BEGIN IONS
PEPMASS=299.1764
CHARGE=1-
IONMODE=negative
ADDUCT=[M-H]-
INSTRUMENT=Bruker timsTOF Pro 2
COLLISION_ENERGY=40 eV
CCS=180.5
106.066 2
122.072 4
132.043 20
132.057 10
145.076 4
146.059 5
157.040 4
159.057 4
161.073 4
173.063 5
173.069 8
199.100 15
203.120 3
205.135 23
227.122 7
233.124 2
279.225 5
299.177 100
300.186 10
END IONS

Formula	C18H24N2O2
Smiles	O=C(Nc1cccc(CN2CCC(O)CC2)c1)C1CC=CC1
